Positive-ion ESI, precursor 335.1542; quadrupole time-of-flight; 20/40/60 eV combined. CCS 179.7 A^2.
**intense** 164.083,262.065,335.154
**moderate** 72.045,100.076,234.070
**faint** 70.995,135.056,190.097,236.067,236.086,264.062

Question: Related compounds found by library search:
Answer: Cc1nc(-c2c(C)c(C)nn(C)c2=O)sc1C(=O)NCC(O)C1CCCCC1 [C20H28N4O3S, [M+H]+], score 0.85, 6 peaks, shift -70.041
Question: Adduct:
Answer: [M+H]+
Question: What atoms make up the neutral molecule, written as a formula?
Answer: C16H22N4O2S
Question: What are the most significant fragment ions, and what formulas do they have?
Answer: 262.065 C12H12N3O2S+, 234.070 C11H12N3OS+, 100.076 C5H10NO+, 72.045 C3H6NO+
Question: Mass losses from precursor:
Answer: C4H11N (diethylamine) to 262.065
Question: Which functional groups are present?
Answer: amide, thiazole
Question: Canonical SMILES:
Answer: CCN(CC)C(=O)c1sc(-c2c(C)c(C)nn(C)c2=O)nc1C
Question: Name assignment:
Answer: N,N-diethyl-4-methyl-2-(2,5,6-trimethyl-3-oxo-2,3-dihydropyridazin-4-yl)-1,3-thiazole-5-carboxamide
